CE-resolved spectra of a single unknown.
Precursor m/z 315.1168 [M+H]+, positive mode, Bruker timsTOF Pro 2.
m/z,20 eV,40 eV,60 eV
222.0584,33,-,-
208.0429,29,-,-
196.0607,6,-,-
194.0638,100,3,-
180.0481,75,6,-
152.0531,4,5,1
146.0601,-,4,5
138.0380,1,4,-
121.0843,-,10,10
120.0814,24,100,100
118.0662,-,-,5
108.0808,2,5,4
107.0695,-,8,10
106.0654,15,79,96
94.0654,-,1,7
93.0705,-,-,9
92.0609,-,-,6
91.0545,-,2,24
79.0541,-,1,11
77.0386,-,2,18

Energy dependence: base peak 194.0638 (C10H12NOS+) at low CE -> 120.0814 (C8H10N+) at high CE.
Which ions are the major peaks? 222.0584 C11H12NO2S+, 208.0429 C10H10NO2S+, 194.0638 C10H12NOS+, 180.0481 C9H10NOS+, 120.0814 C8H10N+, 106.0654 C7H8N+, 91.0545 C7H7+, 79.0541 C6H7+. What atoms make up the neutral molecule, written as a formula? C17H18N2O2S. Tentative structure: Cc1ccc(NC(=O)CSCC(=O)Nc2ccccc2)cc1.
